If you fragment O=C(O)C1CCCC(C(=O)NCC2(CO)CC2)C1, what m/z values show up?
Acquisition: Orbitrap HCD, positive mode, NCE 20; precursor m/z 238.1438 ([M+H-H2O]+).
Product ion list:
238.143,100% C13H20NO3+
220.133,41% C13H18NO2+
84.080,34% C5H10N+
154.086,24% C8H12NO2+
155.070,8% C8H11O3+
127.075,7% C7H11O2+
81.070,6% C6H9+
67.054,4% C5H7+
192.138,3% C12H18NO+
108.081,3% C7H10N+
